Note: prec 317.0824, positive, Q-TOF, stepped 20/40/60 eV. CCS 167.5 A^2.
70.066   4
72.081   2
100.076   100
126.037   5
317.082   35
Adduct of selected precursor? [M+H]+
Formula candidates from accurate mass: C14H18Cl2N2O2 (+1.9 ppm), C15H18F2OS2 (-5.0 ppm), C12H16N2O6S (+7.0 ppm); 76 CHNOPSFCl formulas within 10 ppm
Provide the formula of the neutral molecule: C14H18Cl2N2O2
Which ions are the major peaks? 100.076 C5H10NO+, 70.066 C4H8N+
Structural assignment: O=C(CN1CCOCC1)NCCc1ccc(Cl)cc1Cl
